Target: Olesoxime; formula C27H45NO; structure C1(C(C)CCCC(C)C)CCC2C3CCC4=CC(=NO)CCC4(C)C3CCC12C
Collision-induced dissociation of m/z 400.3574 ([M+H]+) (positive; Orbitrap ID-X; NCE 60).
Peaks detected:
Big peaks (30-100%):
124.0755 [C7H10NO+], 112.0755 [C6H10NO+]
Mid-size peaks (5-30%):
138.0912 [C8H12NO+], 79.0540 [C6H7+], 67.0540 [C5H7+], 95.0852 [C7H11+], 98.0598 [C5H8NO+], 81.0697 [C6H9+], 93.0698 [C7H9+]
Small peaks (0-5%):
69.0696 [C5H9+], 94.0649 [C6H8N+], 95.0488 [C6H7O+], 55.0541 [C4H7+], 57.0697 [C4H9+], 107.0852 [C8H11+], 83.0855 [C6H11+]
